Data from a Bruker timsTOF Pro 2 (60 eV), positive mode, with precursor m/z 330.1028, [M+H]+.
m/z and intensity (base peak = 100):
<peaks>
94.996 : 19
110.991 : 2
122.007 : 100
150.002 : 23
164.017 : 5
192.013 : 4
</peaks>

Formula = C15H15N5O2S
Smiles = Cc1oc(-c2cccs2)nc1C(=O)N1CCn2c(C)nnc2C1
